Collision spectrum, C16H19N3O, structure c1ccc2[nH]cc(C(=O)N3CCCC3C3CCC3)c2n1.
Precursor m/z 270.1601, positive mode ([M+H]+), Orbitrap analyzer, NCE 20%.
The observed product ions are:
LARGE at m/z 126.1276	270.1602.
MEDIUM at m/z 109.1011	144.0555	252.1494.
SMALL at m/z 67.0542	142.1225	145.0401	162.0662	174.0662.
